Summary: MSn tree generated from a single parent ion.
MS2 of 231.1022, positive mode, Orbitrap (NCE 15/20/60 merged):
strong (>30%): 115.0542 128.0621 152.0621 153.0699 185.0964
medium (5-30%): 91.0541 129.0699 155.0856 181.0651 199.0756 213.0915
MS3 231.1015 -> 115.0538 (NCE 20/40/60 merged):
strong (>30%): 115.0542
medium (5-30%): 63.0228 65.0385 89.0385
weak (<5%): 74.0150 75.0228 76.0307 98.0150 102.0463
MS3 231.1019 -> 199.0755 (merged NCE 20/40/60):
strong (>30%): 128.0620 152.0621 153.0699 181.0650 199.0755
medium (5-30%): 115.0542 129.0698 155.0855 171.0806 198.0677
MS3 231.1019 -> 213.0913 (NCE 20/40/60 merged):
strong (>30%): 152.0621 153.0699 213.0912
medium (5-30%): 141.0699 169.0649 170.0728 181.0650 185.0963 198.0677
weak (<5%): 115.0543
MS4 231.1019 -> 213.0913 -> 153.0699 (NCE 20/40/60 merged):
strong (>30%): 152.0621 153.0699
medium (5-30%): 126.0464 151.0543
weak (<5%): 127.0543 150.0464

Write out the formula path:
C14H15O3+ -(C5H8O3)-> C9H7+
C14H15O3+ -(CH4O)-> C13H11O2+
C14H15O3+ -(H2O)-> C14H13O2+ -(C2H4O2)-> C12H9+
Question: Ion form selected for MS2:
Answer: [M+H]+
Question: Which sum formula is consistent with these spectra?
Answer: C14H14O3
Question: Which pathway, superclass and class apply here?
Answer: Shikimates and Phenylpropanoids; Styrylpyrones; Kavalactones and derivatives
Question: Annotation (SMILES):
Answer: COC1=CC(=O)OC(C=Cc2ccccc2)C1
Question: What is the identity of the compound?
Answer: Kawain
